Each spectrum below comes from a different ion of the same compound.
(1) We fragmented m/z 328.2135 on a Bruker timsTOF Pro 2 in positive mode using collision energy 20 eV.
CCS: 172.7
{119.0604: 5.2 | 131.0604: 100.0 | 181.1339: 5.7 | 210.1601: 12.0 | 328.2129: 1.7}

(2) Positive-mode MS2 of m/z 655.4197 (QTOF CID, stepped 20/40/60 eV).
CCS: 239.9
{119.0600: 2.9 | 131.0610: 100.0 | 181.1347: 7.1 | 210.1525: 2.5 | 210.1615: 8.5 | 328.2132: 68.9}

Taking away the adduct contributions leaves 327.2062 from 328.2135 as [M+H]+; 327.2062 from 655.4197 as [2M+H]+.
- Molecular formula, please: C18H25N5O
- For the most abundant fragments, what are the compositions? from the [M+H]+ precursor, 210.1601 C11H20N3O+, 181.1339 C10H17N2O+, 131.0604 C8H7N2+, 119.0604 C7H7N2+
- Annotated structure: CN1CCCC2(CCN(C(=O)NCc3cnn4ccccc34)C2)C1
